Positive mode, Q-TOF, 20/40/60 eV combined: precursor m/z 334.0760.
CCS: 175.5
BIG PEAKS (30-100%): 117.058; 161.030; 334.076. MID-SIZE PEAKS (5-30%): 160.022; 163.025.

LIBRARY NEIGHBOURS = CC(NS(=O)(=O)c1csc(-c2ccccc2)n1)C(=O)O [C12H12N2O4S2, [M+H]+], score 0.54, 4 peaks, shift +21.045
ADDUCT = [M+H]+
FORMULA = C17H11N5OS
SMILES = N#Cc1cnn2c(O)cc(CSc3ccnc4ccccc34)nc12
